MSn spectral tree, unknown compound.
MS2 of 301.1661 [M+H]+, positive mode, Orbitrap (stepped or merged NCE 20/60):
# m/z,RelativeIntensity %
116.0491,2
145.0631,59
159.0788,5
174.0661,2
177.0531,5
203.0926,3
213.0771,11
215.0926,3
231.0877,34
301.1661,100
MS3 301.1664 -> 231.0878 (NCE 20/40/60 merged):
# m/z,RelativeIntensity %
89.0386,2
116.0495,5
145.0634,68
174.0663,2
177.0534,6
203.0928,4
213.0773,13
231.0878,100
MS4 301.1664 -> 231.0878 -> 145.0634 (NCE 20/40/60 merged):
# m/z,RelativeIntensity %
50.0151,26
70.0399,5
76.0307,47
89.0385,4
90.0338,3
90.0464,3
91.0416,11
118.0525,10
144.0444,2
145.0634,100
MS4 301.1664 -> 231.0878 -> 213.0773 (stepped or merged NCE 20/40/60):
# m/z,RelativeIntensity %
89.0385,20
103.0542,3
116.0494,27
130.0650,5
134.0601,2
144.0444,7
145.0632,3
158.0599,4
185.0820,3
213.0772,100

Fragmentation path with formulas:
C16H21N4O2+ -(C5H10)-> C11H11N4O2+ -(C3H4NO2)-> C8H7N3+
C16H21N4O2+ -(C5H10)-> C11H11N4O2+ -(H2O)-> C11H9N4O+
Which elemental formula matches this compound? C16H20N4O2
Resolved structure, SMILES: c1cc(-n2cnnc2)ccc1C(=O)N1CCOCC1(C)CC
